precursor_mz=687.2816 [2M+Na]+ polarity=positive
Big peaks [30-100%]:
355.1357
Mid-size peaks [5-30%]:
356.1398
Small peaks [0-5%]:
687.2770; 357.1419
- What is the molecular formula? C14H19F3N4O2
- Instrument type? Bruker timsTOF Pro 2
- CE: 20 eV
- CCS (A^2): 260.4
